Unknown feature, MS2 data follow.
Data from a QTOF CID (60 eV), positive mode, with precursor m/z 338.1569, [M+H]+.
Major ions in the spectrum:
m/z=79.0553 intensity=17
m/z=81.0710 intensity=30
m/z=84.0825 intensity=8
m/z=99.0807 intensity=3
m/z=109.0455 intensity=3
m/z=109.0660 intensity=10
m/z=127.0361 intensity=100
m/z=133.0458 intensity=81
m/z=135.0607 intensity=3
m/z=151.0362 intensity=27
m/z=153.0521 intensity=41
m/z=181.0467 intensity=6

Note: [M+H]+ assumed; M = 338.1569 - 1.0073 = 337.1496 Da.
Of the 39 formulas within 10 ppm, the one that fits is C18H21F2NO3 (+2.0 ppm, RDBE 8).
Going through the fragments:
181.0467 C10H7F2O+, loss of C8H15NO2
153.0521 C9H7F2+, loss of C9H15NO3
151.0362 C9H5F2+, loss of C9H17NO3
127.0361 C7H5F2+, loss of C11H17NO3
84.0825 C5H10N+, loss of C13H12F2O3
81.0710 C6H9+, loss of C12H13F2NO3
Substructures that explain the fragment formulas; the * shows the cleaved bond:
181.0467 *C(=O)C1CC1c1cc(F)ccc1F
153.0521 *C1CC1c1cc(F)ccc1F
151.0362 *C1CC1c1cc(F)ccc1F
127.0361 *C(*)c1cc(F)ccc1F
So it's COC(=O)CC1(NC(=O)C2CC2c2cc(F)ccc2F)CCCC1, which fits C18H21F2NO3.
